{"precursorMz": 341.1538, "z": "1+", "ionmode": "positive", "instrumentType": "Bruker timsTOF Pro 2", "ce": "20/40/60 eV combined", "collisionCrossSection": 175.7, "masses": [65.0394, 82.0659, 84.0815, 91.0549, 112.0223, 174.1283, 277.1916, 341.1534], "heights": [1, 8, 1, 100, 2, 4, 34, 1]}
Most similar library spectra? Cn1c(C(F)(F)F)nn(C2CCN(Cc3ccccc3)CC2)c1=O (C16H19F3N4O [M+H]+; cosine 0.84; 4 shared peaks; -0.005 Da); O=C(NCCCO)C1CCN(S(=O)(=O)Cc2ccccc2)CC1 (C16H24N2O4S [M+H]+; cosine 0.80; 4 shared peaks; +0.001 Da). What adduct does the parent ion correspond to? [M+H]+. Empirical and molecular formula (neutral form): C16H24N2O4S. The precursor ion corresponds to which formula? C16H25N2O4S+. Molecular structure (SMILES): COC(C)C(=O)NC1CCN(S(=O)(=O)Cc2ccccc2)CC1.
